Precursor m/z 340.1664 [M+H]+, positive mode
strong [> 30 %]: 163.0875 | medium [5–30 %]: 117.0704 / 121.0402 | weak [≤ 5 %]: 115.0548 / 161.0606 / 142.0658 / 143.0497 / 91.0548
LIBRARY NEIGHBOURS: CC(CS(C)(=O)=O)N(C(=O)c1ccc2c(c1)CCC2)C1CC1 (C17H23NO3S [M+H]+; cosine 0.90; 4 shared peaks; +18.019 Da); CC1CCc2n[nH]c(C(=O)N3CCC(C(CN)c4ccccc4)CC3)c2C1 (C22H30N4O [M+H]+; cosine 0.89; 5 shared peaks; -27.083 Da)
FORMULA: C19H21N3O3
SMILES: CC1CCn2ncc(C(=O)N3CCc4c(cccc4C(=O)O)C3)c2C1
INSTRUMENT: Bruker timsTOF Pro 2
COLLISION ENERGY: 40 eV
CCS: 184.0
